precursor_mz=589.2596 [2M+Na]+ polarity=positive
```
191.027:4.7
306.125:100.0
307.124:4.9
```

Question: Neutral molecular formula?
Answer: C13H21N3O2S
Question: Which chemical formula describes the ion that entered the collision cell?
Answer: C26H42N6NaO4S2+
Question: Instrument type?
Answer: Bruker timsTOF Pro 2
Question: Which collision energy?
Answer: 40 eV
Question: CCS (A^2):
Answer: 242.1
